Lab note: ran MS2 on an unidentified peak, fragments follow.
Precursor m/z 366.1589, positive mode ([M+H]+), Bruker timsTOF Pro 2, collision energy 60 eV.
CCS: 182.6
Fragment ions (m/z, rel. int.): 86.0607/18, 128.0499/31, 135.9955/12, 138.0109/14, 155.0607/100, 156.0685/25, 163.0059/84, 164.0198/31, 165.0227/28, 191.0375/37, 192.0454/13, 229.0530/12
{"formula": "C18H24ClN3O3", "smiles": "CN(C)C(=O)COCC1CN(c2c(Cl)cccc2C#N)CC(C)(C)O1", "name": "2-{[4-(2-chloro-6-cyanophenyl)-6,6-dimethylmorpholin-2-yl]methoxy}-N,N-dimethylacetamide"}
